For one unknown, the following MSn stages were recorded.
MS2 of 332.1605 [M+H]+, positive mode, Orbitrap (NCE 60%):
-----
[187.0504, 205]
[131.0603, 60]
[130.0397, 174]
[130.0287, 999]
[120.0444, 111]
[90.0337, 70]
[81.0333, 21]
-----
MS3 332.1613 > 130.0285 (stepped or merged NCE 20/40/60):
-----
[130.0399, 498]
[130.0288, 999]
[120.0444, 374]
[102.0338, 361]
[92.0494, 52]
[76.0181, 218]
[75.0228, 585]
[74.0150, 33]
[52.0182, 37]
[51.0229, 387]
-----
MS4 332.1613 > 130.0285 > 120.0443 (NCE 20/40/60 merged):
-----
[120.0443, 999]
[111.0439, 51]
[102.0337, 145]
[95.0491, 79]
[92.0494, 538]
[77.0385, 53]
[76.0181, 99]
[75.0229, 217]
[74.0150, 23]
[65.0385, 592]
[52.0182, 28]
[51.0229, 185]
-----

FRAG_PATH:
C17H22N3O4+ -(C9H18N2O3)-> C8H4NO+
Assigned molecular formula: C17H21N3O4. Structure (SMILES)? COCC1(O)CCN(C(=O)c2ccccc2-c2nc(C)no2)CC1.
